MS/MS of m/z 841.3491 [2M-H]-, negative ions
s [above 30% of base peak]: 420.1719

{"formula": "C19H27N5O4S", "instrument": "Bruker timsTOF Pro 2", "collision_energy": "40 eV", "ccs": "275.0"}
